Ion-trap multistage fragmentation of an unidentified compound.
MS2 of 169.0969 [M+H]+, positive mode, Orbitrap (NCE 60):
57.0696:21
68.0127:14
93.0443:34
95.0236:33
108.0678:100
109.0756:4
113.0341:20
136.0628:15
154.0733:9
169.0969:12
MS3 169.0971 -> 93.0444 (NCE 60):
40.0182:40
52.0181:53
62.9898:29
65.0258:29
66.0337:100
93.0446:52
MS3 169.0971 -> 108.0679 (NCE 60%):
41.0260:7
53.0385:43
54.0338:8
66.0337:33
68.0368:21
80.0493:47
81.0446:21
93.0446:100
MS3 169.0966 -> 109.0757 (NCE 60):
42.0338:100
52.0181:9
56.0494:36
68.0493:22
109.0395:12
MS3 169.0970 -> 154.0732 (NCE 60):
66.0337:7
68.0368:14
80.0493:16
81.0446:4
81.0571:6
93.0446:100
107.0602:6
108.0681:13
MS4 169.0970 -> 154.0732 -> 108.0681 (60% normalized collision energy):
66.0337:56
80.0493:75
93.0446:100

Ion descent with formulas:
C8H13N2O2+ -(C3H8O2)-> C5H5N2+
C8H13N2O2+ -(C2H5O2)-> C6H8N2+
C8H13N2O2+ -(C2H4O2)-> C6H9N2+
C8H13N2O2+ -(CH3)-> C7H10N2O2+ -(CH2O2)-> C6H8N2+
From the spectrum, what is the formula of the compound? C8H12N2O2. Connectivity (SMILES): CC(C)(C)c1[nH]cnc1C(=O)O.
